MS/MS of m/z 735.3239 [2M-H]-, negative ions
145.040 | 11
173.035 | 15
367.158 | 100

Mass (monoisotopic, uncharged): 368.1649
Q: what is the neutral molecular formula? C20H21FN4O2
In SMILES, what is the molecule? O=C(Cn1c(=O)[nH]c2ccccc21)N1CCN(Cc2cccc(F)c2)CC1
Which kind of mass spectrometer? Bruker timsTOF Pro 2
CE: stepped 20/40/60 eV
CCS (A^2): 258.1
